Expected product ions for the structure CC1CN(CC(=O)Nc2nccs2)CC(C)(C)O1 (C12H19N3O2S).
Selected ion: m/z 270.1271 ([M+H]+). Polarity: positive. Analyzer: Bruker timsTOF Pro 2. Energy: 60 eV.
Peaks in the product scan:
68.051 7
70.066 46
72.082 4
82.066 19
84.081 100
85.089 39
86.007 13
86.061 11
95.086 18
98.097 6
101.017 53
108.082 5
112.112 99
113.017 11
126.996 7
142.123 75
